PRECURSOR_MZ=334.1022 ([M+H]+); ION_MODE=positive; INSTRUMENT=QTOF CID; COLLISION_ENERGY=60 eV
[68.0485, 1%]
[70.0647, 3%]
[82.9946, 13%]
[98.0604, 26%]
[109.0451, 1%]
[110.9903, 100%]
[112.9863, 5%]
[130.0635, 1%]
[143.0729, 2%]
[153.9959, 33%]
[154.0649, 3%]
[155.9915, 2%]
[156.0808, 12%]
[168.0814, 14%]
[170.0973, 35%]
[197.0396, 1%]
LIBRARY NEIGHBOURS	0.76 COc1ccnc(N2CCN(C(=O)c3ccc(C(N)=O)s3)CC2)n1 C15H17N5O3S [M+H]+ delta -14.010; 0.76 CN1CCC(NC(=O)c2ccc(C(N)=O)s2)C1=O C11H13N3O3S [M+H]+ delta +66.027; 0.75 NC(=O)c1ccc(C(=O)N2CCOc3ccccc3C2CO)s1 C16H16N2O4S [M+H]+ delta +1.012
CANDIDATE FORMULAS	C10H24ClN3O3S2 (+0.5 ppm), C16H16FN3O2S (+0.6 ppm), C10H19Cl2F2N5O (+4.4 ppm), C9H19ClF2N5O2P (+4.9 ppm), C11H19N5O3S2 (+6.0 ppm); 72 CHNOPSFCl formulas within 10 ppm
FORMULA	C16H16FN3O2S
PRECURSOR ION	C16H17FN3O2S+
SMILES	NC(=O)c1ccc(C(=O)N2CCNCC2c2cccc(F)c2)s1
